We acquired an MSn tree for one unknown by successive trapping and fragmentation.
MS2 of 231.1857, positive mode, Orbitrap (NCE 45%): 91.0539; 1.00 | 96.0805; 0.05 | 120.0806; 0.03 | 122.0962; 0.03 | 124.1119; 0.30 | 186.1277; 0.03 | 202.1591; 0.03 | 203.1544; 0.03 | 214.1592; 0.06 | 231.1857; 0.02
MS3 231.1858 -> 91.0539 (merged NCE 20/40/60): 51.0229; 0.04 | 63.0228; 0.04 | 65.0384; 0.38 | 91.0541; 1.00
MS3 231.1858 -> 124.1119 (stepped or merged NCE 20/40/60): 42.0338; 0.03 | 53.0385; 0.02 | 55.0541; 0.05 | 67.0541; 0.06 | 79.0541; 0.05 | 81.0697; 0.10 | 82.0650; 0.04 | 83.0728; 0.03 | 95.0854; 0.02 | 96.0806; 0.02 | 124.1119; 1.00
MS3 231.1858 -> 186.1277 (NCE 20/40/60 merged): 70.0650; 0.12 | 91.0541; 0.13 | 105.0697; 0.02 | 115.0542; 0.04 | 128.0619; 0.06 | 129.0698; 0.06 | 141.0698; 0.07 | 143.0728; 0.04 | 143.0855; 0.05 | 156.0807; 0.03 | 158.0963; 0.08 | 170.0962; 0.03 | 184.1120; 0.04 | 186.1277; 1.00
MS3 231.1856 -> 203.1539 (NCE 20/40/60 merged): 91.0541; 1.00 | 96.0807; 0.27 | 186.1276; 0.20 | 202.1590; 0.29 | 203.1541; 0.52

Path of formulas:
C15H23N2+ -(C8H16N2)-> C7H7+
C15H23N2+ -(C7H9N)-> C8H14N+
C15H23N2+ -(C2H7N)-> C13H16N+
C15H23N2+ -(C2H4)-> C13H19N2+
ADDUCT	[M+H]+
FORMULA	C15H22N2
SMILES	c1ccc(CN2CCCCC23CCNC3)cc1
NAME	6-benzyl-2,6-diazaspiro[4.5]decane
